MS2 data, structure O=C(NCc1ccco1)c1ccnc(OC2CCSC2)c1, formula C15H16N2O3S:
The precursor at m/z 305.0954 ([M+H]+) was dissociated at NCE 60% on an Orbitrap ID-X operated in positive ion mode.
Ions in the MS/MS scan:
Product m/z,Relative intensity
44.979,21
46.995,3
53.038,5
58.995,3
81.033,8
85.010,7
87.026,100
122.023,2
139.050,3
